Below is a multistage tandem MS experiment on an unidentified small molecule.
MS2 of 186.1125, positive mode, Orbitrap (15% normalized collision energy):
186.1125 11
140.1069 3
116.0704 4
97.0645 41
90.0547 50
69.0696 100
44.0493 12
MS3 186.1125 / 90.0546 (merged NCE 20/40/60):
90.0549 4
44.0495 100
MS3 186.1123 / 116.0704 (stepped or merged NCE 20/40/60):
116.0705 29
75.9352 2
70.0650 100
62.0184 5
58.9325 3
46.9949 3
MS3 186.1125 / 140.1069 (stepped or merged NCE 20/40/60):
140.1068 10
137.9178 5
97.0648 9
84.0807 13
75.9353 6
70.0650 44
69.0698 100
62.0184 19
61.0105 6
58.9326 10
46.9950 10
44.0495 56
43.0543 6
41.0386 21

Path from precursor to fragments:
C9H16NO3+, minus C6H8O gives C3H8NO2+
C9H16NO3+, minus C4H6O gives C5H10NO2+
C9H16NO3+, minus CH2O2 gives C8H14NO+
- Give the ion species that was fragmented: [M+H]+
- Elemental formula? C9H15NO3
- Connectivity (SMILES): CC(NC(=O)C1CCCC1)C(=O)O
